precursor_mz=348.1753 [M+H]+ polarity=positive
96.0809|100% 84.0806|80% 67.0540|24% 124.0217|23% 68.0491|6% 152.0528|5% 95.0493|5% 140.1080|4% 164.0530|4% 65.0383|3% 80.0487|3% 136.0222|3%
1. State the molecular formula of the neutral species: C18H25N3O2S
2. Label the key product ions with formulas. 152.0528 C8H10NS+; 140.1080 C8H14NO+; 124.0217 C6H6NS+; 96.0809 C6H10N+; 95.0493 C6H7O+; 84.0806 C5H10N+; 68.0491 C4H6N+; 67.0540 C5H7+
3. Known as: 1-{[2-(3,4-dihydro-2H-1,4-benzothiazin-4-yl)-2-oxoethyl]amino}-N-ethylcyclopentane-1-carboxamide
4. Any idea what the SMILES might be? CCNC(=O)C1(NCC(=O)N2CCSc3ccccc32)CCCC1
5. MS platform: Bruker timsTOF Pro 2
6. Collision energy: 60 eV
7. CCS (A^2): 182.2
